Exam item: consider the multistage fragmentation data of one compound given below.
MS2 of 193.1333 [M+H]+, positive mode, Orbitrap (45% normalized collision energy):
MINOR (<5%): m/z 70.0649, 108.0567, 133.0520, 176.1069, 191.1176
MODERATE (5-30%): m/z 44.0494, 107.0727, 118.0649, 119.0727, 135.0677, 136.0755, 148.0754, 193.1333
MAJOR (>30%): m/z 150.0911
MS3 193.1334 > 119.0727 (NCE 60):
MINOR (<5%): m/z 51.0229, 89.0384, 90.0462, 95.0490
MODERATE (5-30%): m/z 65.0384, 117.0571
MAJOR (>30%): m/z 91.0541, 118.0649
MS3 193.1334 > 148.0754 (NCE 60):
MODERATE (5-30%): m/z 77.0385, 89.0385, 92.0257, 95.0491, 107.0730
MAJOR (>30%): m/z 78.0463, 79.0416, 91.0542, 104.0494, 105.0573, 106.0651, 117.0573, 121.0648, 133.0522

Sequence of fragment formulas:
C11H17N2O+ -(C3H8NO)-> C8H9N+
C11H17N2O+ -(C2H7N)-> C9H10NO+
1. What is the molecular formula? C11H16N2O
2. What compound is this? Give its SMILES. COc1cccc(N2CCNCC2)c1
3. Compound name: 1-(3-Methoxyphenyl)piperazine
